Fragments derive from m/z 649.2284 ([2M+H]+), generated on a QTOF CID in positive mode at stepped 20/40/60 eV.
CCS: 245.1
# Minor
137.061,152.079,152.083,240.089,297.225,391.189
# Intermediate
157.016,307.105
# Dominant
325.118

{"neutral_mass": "324.1102", "formula": "C13H17ClN6O2", "groups": "amide; piperidine; pyrazole; aryl chloride", "smiles": "Cc1c(Cl)c(C(=O)N2CCCCC2c2nc(=O)[nH][nH]2)nn1C"}
